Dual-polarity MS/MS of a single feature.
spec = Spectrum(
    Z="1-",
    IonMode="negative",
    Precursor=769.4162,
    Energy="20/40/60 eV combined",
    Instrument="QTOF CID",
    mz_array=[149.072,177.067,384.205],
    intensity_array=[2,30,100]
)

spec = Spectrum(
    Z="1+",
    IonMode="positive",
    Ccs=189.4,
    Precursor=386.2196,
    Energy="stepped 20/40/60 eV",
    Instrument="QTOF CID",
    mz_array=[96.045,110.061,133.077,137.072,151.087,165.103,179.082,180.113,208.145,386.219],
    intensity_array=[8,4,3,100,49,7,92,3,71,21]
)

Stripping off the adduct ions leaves 385.2117 from 769.4162 as [2M-H]-, 385.2123 from 386.2196 as [M+H]+.
{"formula": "C20H27N5O3", "fragments": "from the [2M-H]- precursor, 384.205 C20H26N5O3-, 177.067 C9H9N2O2-", "name": "5-{3-[4-(6-ethoxypyridin-2-yl)piperazin-1-yl]-3-oxopropyl}-2,6-dimethyl-3,4-dihydropyrimidin-4-one", "smiles": "C(C)Oc1cccc(N2CCN(C(=O)CCc3c(C)nc(C)[nH]c3=O)CC2)n1"}
